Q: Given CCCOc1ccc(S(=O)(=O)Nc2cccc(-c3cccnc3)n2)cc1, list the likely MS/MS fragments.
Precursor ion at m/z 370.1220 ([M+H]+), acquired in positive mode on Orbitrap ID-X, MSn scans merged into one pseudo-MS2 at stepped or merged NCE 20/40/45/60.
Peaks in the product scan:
high, over 30% at m/z 144.068; 171.079; 370.121 [C19H20N3O3S+].
mid, 5 to 30% at m/z 79.042 [C5H5N+]; 89.039 [C7H5+]; 90.046 [C7H6+]; 104.049; 117.057; 143.060; 170.071 [C10H8N3+].
low, up to 5% at m/z 51.023; 116.049.
